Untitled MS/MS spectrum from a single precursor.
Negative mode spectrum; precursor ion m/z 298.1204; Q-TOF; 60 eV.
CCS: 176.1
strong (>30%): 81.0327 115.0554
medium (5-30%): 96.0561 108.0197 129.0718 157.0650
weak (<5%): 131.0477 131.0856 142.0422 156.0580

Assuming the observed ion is [M-H]-, M is 298.1204 + 1.0073 = 299.1277 Da.
formula_candidates=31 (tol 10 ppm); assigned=C16H17N3O3; error=+2.3 ppm; rdbe=10
Fragment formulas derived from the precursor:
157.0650 C11H9O-, loss of C5H7N3O2
131.0856 C10H11-, loss of C6H5N3O3
129.0718 C10H9-, loss of C6H7N3O3
115.0554 C9H7-, loss of C7H9N3O3
108.0197 C4H2N3O-, loss of C12H14O2
96.0561 C4H6N3-, loss of C12H10O3
Suggested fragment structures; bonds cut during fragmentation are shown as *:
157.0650 *C(=O)C1CC1c1ccccc1C
131.0856 *C1CC1c1ccccc1C
129.0718 *C1CC1c1ccccc1C
115.0554 *c1ccccc1C1CC1*
The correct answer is 2-{3-[2-(2-methylphenyl)cyclopropaneamido]-1H-pyrazol-1-yl}acetic acid, C16H17N3O3, SMILES Cc1ccccc1C1CC1C(=O)Nc1ccn(CC(=O)O)n1.
